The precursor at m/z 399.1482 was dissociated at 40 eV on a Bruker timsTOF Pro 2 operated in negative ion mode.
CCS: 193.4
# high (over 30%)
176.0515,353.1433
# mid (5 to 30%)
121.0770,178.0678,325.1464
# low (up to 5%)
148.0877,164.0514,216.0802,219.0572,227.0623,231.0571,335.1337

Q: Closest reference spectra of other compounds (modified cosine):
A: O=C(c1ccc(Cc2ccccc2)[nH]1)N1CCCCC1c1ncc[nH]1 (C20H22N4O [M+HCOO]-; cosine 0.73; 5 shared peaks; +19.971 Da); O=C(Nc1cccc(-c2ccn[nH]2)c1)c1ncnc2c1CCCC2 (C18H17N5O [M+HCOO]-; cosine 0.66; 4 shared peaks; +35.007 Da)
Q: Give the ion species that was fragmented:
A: [M+HCOO]-
Q: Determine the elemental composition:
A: C19H19FN4O2
Q: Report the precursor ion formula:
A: C20H20FN4O4-
Q: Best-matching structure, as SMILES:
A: Cc1cc(F)c2nc(O)cc(C(=O)N3CCC(c4ccn[nH]4)CC3)c2c1
